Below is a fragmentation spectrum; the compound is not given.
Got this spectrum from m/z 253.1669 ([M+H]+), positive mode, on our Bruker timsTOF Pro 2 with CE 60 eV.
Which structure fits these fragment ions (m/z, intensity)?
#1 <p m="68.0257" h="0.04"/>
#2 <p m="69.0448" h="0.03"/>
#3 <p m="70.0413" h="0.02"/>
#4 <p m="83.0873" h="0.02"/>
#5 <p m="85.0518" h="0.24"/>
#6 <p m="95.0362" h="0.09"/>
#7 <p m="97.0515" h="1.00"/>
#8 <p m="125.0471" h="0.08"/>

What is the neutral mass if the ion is [M+H]+? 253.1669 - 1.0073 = 252.1596 Da.
We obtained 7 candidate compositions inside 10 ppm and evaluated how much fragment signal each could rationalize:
C9H21FN4O3 -0.6 ppm, 80%
C10H25N2O3P -2.6 ppm, 98%
C12H20N4O2 +4.0 ppm, 100%
C7H21ClN8 +7.3 ppm, 12%
Given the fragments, C12H20N4O2 is the most plausible formula (+4.0 ppm; RDBE 5).
Sub-formulas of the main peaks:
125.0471 C4H5N4O+, loss of C8H16O
97.0515 C3H5N4+, loss of C9H16O2
95.0362 C3H3N4+, loss of C9H18O2
85.0518 C2H5N4+, loss of C10H16O2
68.0257 C2H2N3+, loss of C10H19NO2
Annotated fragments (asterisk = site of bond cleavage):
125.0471 *CC(=O)Nc1ncn(*)n1
85.0518 *Nc1ncn(*)n1
68.0257 *c1ncn(*)n1
The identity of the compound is CCOCC(=O)Nc1ncn(C2CCCCC2)n1, formula C12H20N4O2.
